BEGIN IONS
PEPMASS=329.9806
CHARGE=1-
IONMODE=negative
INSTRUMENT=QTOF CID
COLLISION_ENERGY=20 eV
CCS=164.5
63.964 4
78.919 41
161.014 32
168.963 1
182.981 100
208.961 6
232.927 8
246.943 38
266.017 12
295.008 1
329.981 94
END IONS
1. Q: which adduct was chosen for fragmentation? [M-H]-
2. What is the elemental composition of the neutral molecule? C12H14BrNO3S
3. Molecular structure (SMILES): C=CCNC(=O)CS(=O)(=O)Cc1ccc(Br)cc1
